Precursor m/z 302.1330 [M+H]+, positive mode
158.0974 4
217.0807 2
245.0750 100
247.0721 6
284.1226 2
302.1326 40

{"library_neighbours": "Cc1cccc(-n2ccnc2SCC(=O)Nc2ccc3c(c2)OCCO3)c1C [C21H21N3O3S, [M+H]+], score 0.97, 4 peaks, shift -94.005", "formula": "C16H19N3OS", "rdbe": "9", "smiles": "Cc1cc(C)cc(-n2ccnc2SCC(=O)NC2CC2)c1", "instrument": "Bruker timsTOF Pro 2", "collision_energy": "20 eV", "ccs": "176.8"}
